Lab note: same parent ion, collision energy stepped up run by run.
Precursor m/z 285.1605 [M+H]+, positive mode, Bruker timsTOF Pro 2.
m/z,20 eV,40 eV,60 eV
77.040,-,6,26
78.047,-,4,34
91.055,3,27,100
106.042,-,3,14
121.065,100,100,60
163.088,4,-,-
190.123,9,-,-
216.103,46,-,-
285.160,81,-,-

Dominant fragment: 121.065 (C8H9O+) at low energy, 91.055 (C7H7+) at high energy.
Fragments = 121.065 C8H9O+, 106.042 C7H6O+, 91.055 C7H7+, 78.047 C6H6+, 77.040 C6H5+
Formula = C17H20N2O2
Smiles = COc1cccc(CN2CCC(Oc3ccncc3)C2)c1
